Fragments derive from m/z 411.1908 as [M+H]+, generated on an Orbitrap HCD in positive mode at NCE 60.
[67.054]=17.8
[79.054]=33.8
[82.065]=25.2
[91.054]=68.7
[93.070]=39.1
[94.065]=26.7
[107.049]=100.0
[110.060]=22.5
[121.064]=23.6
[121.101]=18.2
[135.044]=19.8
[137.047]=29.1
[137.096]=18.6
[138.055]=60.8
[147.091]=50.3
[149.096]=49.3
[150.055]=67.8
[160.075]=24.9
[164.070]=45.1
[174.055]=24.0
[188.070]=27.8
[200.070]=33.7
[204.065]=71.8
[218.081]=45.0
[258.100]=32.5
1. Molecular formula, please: C23H26N2O5
2. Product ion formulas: 204.065 C11H10NO3+, 150.055 C8H8NO2+, 138.055 C7H8NO2+, 107.049 C7H7O+, 91.054 C7H7+
3. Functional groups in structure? amide, lactam, benzene ring
4. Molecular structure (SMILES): CC(C)c1ccc(OCC(=O)NCC2CC(=O)N(c3ccc4c(c3)OCO4)C2)cc1
